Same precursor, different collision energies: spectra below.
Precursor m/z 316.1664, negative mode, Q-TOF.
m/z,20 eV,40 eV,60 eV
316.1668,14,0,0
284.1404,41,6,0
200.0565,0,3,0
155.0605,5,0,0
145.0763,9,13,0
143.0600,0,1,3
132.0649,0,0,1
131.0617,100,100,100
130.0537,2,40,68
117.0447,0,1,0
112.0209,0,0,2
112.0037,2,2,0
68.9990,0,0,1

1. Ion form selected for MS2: [M-H]-
2. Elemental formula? C17H23N3O3
3. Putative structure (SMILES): C(=O)(Cn1c(C)nc2ccccc21)NC(CC(C)C)C(=O)OC
4. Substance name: methyl 4-methyl-2-[2-(2-methyl-1H-1,3-benzodiazol-1-yl)acetamido]pentanoate
